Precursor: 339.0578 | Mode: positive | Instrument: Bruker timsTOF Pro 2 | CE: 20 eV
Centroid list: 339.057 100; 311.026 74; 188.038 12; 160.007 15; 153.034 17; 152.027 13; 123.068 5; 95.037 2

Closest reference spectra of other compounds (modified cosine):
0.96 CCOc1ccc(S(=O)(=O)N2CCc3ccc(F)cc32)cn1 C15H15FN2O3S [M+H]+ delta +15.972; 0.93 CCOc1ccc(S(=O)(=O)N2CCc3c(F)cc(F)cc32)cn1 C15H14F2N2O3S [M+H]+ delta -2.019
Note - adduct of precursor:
[M+H]+
Empirical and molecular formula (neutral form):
C15H15ClN2O3S
Fragment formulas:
311.026 C13H12ClN2O3S+; 188.038 C7H10NO3S+; 160.007 C5H6NO3S+; 152.027 C8H7ClN+
Key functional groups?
aniline nitrogen; sulfonamide; benzene ring; pyridine; aryl chloride
What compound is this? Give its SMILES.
CCOc1ccc(S(=O)(=O)N2CCc3ccc(Cl)cc32)cn1
